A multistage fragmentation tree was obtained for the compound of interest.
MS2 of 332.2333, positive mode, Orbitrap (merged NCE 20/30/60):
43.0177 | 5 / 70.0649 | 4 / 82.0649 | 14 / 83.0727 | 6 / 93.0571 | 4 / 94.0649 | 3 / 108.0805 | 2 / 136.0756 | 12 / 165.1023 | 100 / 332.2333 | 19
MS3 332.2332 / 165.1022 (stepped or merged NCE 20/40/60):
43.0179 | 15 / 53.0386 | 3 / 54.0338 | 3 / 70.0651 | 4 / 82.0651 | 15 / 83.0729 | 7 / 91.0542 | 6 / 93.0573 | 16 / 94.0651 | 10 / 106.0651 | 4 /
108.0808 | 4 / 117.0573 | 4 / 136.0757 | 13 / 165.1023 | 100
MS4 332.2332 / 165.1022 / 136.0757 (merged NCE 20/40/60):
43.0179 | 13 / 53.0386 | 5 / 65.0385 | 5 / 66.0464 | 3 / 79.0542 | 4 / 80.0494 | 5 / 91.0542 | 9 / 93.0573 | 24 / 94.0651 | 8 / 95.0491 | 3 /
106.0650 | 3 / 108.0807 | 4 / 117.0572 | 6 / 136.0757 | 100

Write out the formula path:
C19H30N3O2+, minus C10H17NO gives C9H13N2O+, minus CH3N gives C8H10NO+
{"adduct": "[M+H]+", "formula": "C19H29N3O2", "smiles": "C1CC2CCCCC2N(C(=O)CN2CCCC2c2cc(C)on2)C1"}
